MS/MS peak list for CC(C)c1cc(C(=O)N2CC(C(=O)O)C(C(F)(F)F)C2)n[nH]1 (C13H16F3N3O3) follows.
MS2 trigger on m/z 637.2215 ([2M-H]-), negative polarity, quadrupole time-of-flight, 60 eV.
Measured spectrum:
152.0835, 100; 234.1045, 69 "C12H13FN3O-"; 254.1116, 30 "C12H14F2N3O-"; 134.0731, 6
